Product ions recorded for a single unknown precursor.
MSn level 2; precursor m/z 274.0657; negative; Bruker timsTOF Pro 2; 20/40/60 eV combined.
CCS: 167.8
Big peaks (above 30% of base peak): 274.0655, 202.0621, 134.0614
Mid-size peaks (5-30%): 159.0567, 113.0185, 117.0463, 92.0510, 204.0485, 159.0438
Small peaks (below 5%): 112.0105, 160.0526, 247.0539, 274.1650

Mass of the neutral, [M-H]- basis: 274.0657 + 1.0073 = 275.0730 Da
Of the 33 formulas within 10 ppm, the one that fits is C13H13N3O2S (+0.5 ppm, RDBE 9).
Subformula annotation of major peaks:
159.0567 C9H7N2O-, loss of C4H5NOS
134.0614 C8H8NO-, loss of C5H4N2OS
117.0463 C7H5N2-, loss of C6H7NO2S
113.0185 C4H5N2S-, loss of C9H7NO2
92.0510 C6H6N-, loss of C7H6N2O2S
Taken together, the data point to CC(=O)Nc1ccc(C(=O)Nc2ncc(C)s2)cc1 (C13H13N3O2S).
